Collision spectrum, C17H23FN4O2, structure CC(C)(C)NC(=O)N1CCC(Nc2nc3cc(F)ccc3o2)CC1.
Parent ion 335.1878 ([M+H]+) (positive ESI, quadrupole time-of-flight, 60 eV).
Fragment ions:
Peak	Peak m/z	Abund
1	83.030	91
2	84.082	139
3	111.025	301
4	151.043	57
5	153.047	999
6	165.047	149
7	179.026	371
8	191.063	168
